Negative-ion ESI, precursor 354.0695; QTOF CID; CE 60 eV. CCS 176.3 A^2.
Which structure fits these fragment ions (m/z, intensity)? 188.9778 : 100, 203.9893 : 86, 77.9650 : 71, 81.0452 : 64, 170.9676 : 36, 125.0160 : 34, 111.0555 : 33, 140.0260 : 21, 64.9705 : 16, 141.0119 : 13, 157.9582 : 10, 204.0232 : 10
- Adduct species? [M-H]-
- Predicted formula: C15H18ClN3O3S
- Output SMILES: Cc1c(Cl)cccc1S(=O)(=O)NC1CCOC1c1cnn(C)c1
